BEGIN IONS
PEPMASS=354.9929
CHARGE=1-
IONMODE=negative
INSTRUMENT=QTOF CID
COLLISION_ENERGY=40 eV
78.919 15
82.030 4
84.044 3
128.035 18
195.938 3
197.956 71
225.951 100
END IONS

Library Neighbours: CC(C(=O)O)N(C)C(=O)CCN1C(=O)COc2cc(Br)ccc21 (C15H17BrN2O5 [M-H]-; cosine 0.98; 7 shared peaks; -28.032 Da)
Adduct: [M-H]-
Formula: C13H13BrN2O5
Fragments: 225.951 C8H5BrNO2-, 197.956 C7H5BrNO-, 128.035 C5H6NO3-, 82.030 C4H4NO-, 78.919 Br-
Smiles: c1c(Br)ccc2c1OCC(=O)N2CCC(=O)NCC(=O)O
